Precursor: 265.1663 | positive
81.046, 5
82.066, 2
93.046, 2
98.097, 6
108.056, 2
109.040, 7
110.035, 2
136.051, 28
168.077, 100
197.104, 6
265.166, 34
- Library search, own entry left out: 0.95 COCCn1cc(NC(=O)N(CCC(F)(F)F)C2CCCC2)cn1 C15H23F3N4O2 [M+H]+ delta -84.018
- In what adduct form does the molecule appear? [M+H]+
- Formulas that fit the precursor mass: C13H20N4O2 (+1.5 ppm), C10H21FN4O3 (-2.8 ppm), C13H28OS2 (+3.3 ppm), C12H25ClN2O2 (-5.4 ppm), C12H24O6 (+6.6 ppm); 7 CHNOPSFCl formulas within 10 ppm
- What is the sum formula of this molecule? C13H20N4O2
- Fragment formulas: 197.104 C8H13N4O2+, 168.077 C7H10N3O2+, 136.051 C6H6N3O+, 109.040 C5H5N2O+, 98.097 C6H12N+, 81.046 C4H5N2+
- Proposed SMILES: COCCn1cc(NC(=O)N2CC=C(C)CC2)cn1
- MS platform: Bruker timsTOF Pro 2
- CE: stepped 20/40/60 eV
- Collision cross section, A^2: 168.0
